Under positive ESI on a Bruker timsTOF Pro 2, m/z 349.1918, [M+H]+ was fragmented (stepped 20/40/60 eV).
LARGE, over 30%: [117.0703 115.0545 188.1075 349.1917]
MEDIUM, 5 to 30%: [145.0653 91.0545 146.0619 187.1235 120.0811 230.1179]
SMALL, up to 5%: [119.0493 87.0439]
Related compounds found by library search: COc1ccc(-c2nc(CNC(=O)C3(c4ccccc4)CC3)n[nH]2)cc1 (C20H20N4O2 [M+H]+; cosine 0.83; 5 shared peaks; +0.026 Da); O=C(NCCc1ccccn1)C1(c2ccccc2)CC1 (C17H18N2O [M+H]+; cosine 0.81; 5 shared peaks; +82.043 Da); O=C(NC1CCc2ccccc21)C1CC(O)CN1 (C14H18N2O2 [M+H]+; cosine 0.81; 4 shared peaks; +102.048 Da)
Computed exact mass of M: 348.1838
State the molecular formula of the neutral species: C22H24N2O2
Structurally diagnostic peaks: 91.0545 = benzyl/tropylium
Write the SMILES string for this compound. O=C(CCCNC(=O)C1(c2ccccc2)CC1)N1Cc2ccccc2C1
Name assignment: N-[4-(2,3-dihydro-1H-isoindol-2-yl)-4-oxobutyl]-1-phenylcyclopropane-1-carboxamide
